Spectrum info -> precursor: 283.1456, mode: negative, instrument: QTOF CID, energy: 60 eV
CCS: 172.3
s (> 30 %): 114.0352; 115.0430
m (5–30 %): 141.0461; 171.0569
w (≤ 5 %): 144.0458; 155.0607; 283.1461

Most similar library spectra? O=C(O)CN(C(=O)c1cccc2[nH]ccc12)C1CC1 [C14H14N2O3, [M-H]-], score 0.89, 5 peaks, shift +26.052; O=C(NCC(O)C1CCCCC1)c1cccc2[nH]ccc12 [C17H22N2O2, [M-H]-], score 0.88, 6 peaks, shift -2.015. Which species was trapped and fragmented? [M-H]-. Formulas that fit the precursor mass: C17H20N2O2 (+1.4 ppm), C12H21ClN6 (+4.4 ppm), C10H17FN8O (+6.8 ppm), C13H26ClFO3 (-9.1 ppm); 23 CHNOPSFCl formulas within 10 ppm. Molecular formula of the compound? C17H20N2O2. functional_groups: amide, benzene ring, indole, morpholine. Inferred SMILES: C1COC2CCCCC2N1C(=O)c1ccc2cc[nH]c2c1.
